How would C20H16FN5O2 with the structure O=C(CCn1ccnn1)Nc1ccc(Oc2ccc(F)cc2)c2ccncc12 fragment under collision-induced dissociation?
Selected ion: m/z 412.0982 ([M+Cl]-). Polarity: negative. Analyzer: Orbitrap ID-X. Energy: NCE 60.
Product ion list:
**over 30%** 68.025 [C2H2N3-]
**5 to 30%** 185.035 [C10H5N2O2-] 212.058
**up to 5%** 158.048
